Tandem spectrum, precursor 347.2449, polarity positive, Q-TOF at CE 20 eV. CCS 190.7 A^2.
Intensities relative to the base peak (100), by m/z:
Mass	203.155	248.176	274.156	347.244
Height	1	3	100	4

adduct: [M+H]+
formula: C19H30N4O2
smiles: C1CCCCN(c2ccccc2NCC(=O)NC(=O)NCC(C)C)C1
